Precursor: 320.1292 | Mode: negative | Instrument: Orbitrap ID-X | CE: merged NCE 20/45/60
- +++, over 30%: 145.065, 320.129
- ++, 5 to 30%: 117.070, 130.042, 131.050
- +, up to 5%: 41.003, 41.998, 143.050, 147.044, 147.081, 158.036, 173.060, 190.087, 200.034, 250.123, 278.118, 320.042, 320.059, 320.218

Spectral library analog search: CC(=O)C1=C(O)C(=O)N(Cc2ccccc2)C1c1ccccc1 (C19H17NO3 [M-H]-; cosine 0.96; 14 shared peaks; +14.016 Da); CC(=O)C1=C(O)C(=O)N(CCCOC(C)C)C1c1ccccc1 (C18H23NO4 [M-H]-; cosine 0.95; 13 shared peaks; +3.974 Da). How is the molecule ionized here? [M-H]-. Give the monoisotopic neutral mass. 321.1365. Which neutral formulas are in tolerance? C20H19NO3 (-0.1 ppm), C12H20F5NO3 (+0.4 ppm), C7H22Cl2FN9 (+1.7 ppm), C14H20N5O2P (+3.2 ppm); 21 CHNOPSFCl formulas within 5 ppm. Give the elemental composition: C20H19NO3. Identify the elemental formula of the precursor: C20H18NO3-. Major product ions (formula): 200.034 C11H6NO3-; 173.060 C11H9O2-; 145.065 C10H9O-; 131.050 C9H7O-; 130.042 C9H6O-; 117.070 C9H9-. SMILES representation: c1cccc(C(C)N2C(=O)C(O)=C(C(C)=O)C2c2ccccc2)c1.
